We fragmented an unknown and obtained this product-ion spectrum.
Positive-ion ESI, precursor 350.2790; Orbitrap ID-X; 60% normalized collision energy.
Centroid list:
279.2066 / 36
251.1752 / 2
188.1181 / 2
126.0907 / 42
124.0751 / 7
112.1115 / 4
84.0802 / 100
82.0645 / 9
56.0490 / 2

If [M+H]+ is correct, the neutral compound is 350.2790 - 1.0073 = 349.2717 Da.
5 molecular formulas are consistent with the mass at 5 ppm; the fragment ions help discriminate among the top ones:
C13H32FN9O +1.0 ppm, 78%
C20H35N3O2 -3.4 ppm, 99%
C16H31N9 +4.2 ppm, 57%
The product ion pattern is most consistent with C20H35N3O2 (mass error -3.4 ppm, RDBE 5).
Breaking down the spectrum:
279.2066 C16H27N2O2+, loss of pyrrolidine (C4H9N)
126.0907 C7H12NO+, loss of C13H24N2O
124.0751 C7H10NO+, loss of C13H26N2O
84.0802 C5H10N+, loss of C15H26N2O2; tetrahydropyridinium (piperidine type)
82.0645 C5H8N+, loss of C15H28N2O2
Fragment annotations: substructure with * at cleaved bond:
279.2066 *CCC1CCCCN1C(=O)CC1CCN(C(C)=O)CC1
126.0907 *C1CCN(C(C)=O)CC1
124.0751 *C1CCN(C(C)=O)CC1
84.0802 *CN1CCCC1
Answer: 2-(1-ACETYLPIPERIDIN-4-YL)-1-{2-[2-(PYRROLIDIN-1-YL)ETHYL]PIPERIDIN-1-YL}ETHAN-1-ONE; C20H35N3O2; CC(=O)N1CCC(CC(=O)N2CCCCC2CCN2CCCC2)CC1
